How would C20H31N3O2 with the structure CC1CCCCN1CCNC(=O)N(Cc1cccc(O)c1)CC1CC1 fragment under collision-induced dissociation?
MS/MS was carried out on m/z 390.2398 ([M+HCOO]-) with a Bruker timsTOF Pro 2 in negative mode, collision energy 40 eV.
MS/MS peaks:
#peak_mz,INTENSITY
93.036,8
176.107,100
177.115,9
344.238,38
345.230,4
